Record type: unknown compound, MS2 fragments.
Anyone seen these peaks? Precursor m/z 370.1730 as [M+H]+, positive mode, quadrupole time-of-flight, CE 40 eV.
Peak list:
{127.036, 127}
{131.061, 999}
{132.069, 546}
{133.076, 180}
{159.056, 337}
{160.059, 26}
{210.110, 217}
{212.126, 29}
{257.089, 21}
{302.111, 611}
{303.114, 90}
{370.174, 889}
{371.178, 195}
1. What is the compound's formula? C21H21F2N3O
2. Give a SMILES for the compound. O=C(Cc1c[nH]c2ncccc12)N(Cc1cc(F)ccc1F)C1CCCC1
